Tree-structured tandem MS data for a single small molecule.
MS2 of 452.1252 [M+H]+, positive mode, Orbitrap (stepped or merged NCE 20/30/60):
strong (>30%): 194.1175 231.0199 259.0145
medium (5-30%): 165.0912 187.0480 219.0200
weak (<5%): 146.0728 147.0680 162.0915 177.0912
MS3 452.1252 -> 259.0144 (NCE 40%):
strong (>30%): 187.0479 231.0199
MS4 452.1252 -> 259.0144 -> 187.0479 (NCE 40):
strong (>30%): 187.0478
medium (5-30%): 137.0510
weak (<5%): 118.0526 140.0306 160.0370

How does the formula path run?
C21H21F3N3O3S+ -(C11H15NO2)-> C10H6F3N2OS+ -(C2OS)-> C8H6F3N2+
Question: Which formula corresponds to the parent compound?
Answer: C21H20F3N3O3S
Question: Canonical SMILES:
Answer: COc1cc2c(cc1OC)CN(C(=O)CSc1nc(C)cc(C(F)(F)F)c1C#N)CC2
